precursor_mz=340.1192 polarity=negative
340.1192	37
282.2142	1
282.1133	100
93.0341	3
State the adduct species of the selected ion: [M-H]-. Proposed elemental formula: C19H19NO5. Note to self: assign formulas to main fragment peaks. 282.1133 C17H16NO3-. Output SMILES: O=C(O)COc1cccc(C(=O)N2CCC(Oc3ccccc3)C2)c1. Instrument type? Bruker timsTOF Pro 2. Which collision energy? 20 eV. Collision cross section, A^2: 180.0.
